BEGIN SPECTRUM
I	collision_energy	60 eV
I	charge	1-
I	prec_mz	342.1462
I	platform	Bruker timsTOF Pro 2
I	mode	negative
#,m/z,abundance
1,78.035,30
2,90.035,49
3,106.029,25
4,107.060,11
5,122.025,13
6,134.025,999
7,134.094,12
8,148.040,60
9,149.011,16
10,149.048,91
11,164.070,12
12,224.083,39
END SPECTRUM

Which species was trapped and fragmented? [M-H]-. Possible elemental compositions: C18H21N3O4 (+0.8 ppm), C13H22ClN7O2 (+3.3 ppm), C19H22FN3S (+4.7 ppm), C9H20F3N9S (+5.9 ppm); 52 CHNOPSFCl formulas within 10 ppm. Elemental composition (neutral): C18H21N3O4. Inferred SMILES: COc1ccc2c(c1)OCCN2C(=O)c1n[nH]c2c1CC(C)OC2C.
